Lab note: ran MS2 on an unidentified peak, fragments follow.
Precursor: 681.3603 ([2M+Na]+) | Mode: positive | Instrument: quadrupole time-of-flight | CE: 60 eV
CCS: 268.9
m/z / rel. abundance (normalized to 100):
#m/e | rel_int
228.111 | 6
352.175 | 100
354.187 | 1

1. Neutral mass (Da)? 329.1852
2. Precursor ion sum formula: C34H46N10NaO4+
3. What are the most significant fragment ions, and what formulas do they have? 352.175 C17H23N5NaO2+; 228.111 C11H15N3NaO+
4. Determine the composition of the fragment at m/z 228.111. C11H15N3NaO+
5. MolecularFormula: C17H23N5O2
6. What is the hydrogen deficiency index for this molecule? 9
7. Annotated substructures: amide, alcohol, pyrazole
8. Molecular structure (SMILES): Cc1cnn(C2C(O)CC2NC(=O)c2nn(C)c3c2CCCC3)c1
